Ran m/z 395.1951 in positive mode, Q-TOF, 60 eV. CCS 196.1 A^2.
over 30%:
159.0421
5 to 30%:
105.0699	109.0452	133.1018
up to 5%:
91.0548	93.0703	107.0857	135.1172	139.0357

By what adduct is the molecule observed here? [M+H]+
Neutral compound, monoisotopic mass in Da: 394.1868
Give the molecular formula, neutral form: C21H25F3N2O2
Elucidated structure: CC(=O)NC12CC3CC(C1)CC(C(=O)NCc1cccc(C(F)(F)F)c1)(C3)C2
What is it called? 3-acetamido-N-{[3-(trifluoromethyl)phenyl]methyl}adamantane-1-carboxamide
